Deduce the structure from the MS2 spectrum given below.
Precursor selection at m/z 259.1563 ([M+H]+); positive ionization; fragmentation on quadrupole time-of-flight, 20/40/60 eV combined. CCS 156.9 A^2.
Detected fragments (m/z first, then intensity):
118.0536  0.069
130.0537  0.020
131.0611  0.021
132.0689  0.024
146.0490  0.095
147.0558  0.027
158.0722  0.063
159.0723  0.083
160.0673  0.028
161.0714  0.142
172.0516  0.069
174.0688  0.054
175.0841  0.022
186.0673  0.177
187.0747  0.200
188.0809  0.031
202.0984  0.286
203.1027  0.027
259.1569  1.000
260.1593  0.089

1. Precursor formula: C14H19N4O+
2. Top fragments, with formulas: 202.0984 C11H12N3O+; 187.0747 C10H9N3O+; 186.0673 C10H8N3O+; 172.0516 C9H6N3O+; 161.0714 C9H9N2O+; 158.0722 C9H8N3+; 146.0490 C8H6N2O+; 118.0536 C7H6N2+
3. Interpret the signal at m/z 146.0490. C8H6N2O+
4. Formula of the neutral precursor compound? C14H18N4O
5. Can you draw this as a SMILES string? COc1cccc2ncnc(N3CCN(C)CC3)c12
